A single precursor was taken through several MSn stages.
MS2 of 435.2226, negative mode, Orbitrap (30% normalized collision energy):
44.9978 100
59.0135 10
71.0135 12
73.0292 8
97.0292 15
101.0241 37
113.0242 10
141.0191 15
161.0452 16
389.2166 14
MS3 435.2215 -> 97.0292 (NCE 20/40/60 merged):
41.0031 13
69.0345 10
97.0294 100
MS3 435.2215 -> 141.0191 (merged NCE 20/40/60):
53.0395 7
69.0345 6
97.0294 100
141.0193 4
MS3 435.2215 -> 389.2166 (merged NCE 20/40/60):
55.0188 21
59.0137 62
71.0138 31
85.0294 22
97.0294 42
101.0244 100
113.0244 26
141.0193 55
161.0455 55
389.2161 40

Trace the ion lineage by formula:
C20H35O10- -(C15H30O8)-> C5H5O2-
C20H35O10- -(C14H30O6)-> C6H5O4-
C20H35O10- -(CH2O2)-> C19H33O8-
{"adduct": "[M+HCOO]-", "formula": "C19H34O8", "smiles": "CC(O)C=CC1C(C)C(OC2OC(CO)C(O)C(O)C2O)C(O)CC1(C)C"}
